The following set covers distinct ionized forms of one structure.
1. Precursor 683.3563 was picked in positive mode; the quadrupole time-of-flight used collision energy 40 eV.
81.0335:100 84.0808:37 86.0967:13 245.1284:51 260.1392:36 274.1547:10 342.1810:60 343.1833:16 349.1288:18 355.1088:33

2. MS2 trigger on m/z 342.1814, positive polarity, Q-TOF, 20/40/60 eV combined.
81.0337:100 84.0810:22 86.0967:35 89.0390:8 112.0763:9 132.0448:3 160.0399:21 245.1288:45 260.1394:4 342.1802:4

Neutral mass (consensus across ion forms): 341.1745 from 683.3563 as [2M+H]+, 341.1741 from 342.1814 as [M+H]+
1. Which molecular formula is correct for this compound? C19H23N3O3
2. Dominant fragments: from the [M+H]+ precursor, 245.1288 C14H17N2O2+, 160.0399 C9H6NO2+, 86.0967 C5H12N+, 84.0810 C5H10N+, 81.0337 C5H5O+
3. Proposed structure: C1CN(C(=O)NCc2cccc(C(=O)NCc3ccco3)c2)CC1C
